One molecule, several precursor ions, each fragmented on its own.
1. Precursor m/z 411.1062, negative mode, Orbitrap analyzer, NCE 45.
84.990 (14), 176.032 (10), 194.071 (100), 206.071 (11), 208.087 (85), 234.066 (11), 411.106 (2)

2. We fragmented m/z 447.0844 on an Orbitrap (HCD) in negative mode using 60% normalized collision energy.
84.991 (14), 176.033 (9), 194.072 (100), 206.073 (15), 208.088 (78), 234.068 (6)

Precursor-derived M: 412.1135 from 411.1062 as [M-H]-, 412.1150 from 447.0844 as [M+Cl]-.
- Candidate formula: C21H15F3N4O2
- Annotated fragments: from the [M-H]- precursor, 234.066 C14H8N3O-; 208.087 C13H10N3-; 206.071 C13H8N3-; 194.071 C12H8N3-; 84.990 CF3O-
- Structure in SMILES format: O=C(Cn1c(-c2ccccn2)nc2ccccc21)Nc1ccc(OC(F)(F)F)cc1
